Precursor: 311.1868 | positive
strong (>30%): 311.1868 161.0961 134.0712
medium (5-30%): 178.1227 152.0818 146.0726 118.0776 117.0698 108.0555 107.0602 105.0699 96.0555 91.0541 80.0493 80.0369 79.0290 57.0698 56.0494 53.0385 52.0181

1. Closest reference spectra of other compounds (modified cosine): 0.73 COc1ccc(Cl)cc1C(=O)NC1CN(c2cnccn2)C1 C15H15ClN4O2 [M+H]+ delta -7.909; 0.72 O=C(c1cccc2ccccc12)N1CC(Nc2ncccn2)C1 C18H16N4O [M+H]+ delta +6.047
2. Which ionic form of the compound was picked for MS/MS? [M+H]+
3. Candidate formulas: C10H24ClFN8 (-0.4 ppm), C18H22N4O (+0.5 ppm), C8H20F2N10O (+1.8 ppm); 11 CHNOPSFCl formulas within 5 ppm
4. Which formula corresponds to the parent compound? C18H22N4O
5. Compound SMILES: O=C(c1ccc(C(C)(C)C)cc1)N1CC(Nc2ccncn2)C1
6. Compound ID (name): N-[1-(4-tert-butylbenzoyl)azetidin-3-yl]pyrimidin-4-amine
7. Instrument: Orbitrap ID-X, MSn scans merged into one pseudo-MS2
8. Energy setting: stepped or merged NCE 20/30/40/60
